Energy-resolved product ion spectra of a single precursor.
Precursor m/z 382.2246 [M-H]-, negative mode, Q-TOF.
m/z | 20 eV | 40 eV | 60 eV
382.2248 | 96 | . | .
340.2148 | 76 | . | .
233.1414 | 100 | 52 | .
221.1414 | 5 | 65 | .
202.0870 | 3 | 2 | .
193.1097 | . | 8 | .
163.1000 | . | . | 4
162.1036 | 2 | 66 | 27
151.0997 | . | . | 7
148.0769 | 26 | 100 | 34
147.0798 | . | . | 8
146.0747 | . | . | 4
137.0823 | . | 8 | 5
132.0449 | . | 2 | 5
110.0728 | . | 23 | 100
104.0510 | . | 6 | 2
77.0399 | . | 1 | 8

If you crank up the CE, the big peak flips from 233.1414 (C12H17N4O-) to 110.0728 (C5H8N3-).
formula	C21H29N5O2
smiles	CC(=O)N(CCC(=O)NC1CCCn2nc(C(C)C)nc21)Cc1ccccc1
